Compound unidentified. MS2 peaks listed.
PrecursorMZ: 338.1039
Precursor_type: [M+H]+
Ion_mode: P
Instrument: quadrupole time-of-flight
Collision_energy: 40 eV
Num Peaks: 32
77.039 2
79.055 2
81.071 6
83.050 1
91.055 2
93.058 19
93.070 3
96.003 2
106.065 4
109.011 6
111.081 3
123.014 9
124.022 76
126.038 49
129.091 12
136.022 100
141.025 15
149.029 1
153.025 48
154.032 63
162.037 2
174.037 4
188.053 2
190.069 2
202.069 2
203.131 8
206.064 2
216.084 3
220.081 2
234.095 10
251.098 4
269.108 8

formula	C14H18F3NO3S
name	(4-{[(2-trifluoromethanesulfinylphenyl)amino]methyl}oxan-4-yl)methanol
smiles	O=S(c1ccccc1NCC1(CO)CCOCC1)C(F)(F)F
